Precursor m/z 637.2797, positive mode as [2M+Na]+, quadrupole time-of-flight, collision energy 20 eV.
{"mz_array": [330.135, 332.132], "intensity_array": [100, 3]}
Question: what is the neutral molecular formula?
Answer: C16H22ClN3O
